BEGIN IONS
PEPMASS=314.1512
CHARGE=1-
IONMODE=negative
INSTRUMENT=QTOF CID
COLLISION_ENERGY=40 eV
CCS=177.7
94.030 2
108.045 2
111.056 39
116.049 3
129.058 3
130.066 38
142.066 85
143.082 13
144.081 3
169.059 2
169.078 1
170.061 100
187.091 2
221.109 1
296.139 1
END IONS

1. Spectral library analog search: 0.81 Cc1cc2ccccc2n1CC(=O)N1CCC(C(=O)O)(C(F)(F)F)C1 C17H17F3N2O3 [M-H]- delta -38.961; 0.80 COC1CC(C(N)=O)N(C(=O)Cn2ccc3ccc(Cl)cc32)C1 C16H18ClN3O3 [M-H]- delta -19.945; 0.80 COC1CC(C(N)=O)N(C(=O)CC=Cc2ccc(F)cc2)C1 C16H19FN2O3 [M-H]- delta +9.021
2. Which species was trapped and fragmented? [M-H]-
3. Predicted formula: C17H21N3O3
4. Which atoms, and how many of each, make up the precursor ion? C17H20N3O3-
5. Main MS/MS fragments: 170.061 C11H8NO-; 144.081 C10H10N-; 143.082 C6H11N2O2-; 142.066 C10H8N-; 130.066 C9H8N-; 129.058 C9H7N-; 111.056 C5H7N2O-
6. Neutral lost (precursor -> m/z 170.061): C6H12N2O2
7. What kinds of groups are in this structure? amide, methoxy, benzene ring, indole, pyrrolidine
8. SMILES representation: COC1CC(C(N)=O)N(C(=O)Cn2c(C)cc3ccccc32)C1
9. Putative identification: (2S,4S)-4-methoxy-1-[2-(2-methyl-1H-indol-1-yl)acetyl]pyrrolidine-2-carboxamide
